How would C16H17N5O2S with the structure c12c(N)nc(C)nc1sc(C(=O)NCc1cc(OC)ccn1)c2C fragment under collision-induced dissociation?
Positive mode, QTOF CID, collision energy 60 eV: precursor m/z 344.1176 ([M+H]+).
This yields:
[82.996,28] [93.045,77](C5H5N2+) [110.007,187] [122.060,52](C7H8NO+) [137.017,999] [165.013,64] [178.044,338](C8H8N3S+) [206.038,104](C9H8N3OS+)
Collision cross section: 185.1
